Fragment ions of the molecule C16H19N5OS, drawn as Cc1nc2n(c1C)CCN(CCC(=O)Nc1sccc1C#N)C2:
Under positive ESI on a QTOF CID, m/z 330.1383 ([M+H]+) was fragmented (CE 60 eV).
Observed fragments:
+++ over 30%: [109.0764	110.0715	111.0921	123.0919	135.0917	150.1028]
++ 5 to 30%: [70.0651	80.0497	82.0652	94.0661	95.0603	96.0681	96.0807	97.0760	121.0756	123.0013	136.0867	137.1066	149.0177	150.9958]
Collision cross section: 173.7
